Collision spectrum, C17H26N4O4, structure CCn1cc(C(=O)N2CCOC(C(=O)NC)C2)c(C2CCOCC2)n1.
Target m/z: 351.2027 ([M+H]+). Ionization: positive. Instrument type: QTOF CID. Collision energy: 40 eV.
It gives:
106.065 8
109.076 7
132.068 5
133.076 28
135.056 6
135.092 16
137.071 13
146.084 7
151.087 7
151.123 27
161.108 100
163.087 49
165.103 8
179.119 50
189.103 17
207.114 24
